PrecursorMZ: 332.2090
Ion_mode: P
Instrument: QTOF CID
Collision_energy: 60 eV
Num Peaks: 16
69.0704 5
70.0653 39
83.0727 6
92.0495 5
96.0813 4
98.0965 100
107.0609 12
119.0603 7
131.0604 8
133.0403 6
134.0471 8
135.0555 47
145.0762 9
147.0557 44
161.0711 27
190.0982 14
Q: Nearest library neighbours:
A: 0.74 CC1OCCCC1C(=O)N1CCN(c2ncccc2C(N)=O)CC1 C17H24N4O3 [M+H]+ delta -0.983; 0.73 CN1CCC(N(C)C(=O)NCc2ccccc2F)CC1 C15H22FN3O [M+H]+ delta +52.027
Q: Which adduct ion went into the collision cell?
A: [M+H]+
Q: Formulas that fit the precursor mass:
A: C17H25N5O2 (+2.7 ppm), C14H29ClF3N3 (+4.6 ppm), C12H25F4N5O (+6.6 ppm), C14H29N5O2S (-7.5 ppm), C22H25N3 (-9.4 ppm); 16 CHNOPSFCl formulas within 10 ppm
Q: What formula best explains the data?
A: C17H25N5O2
Q: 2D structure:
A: CC1(C(=O)N2CCN(c3ncccc3C(N)=O)CC2)CCCNC1
Q: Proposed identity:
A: 2-[4-(3-methylpiperidine-3-carbonyl)piperazin-1-yl]pyridine-3-carboxamide
